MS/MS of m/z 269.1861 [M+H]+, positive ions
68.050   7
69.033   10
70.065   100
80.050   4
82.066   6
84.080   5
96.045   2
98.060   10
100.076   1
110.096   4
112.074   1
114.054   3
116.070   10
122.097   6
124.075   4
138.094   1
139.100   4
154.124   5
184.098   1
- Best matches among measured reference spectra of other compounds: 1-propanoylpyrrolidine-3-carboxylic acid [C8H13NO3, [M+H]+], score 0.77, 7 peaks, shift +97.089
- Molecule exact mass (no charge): 268.1787
- Formulas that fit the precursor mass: C14H24N2O3 (+0.5 ppm), C12H26F2N2S (+1.3 ppm), C14H27ClF2 (+7.0 ppm); 11 CHNOPSFCl formulas within 10 ppm
- Identify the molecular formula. C14H24N2O3
- Assign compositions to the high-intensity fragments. 116.070 C5H10NO2+; 98.060 C5H8NO+; 70.065 C4H8N+; 69.033 C4H5O+; 68.050 C4H6N+
- Rings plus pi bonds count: 4
- What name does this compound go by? (2R)-1-[1-(2-methylpropyl)pyrrolidine-3-carbonyl]pyrrolidine-2-carboxylic acid
- Molecular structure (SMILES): CC(C)CN1CCC(C(=O)N2CCCC2C(=O)O)C1
- Which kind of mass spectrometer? Bruker timsTOF Pro 2
- Energy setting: 60 eV
- Collision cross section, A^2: 162.0
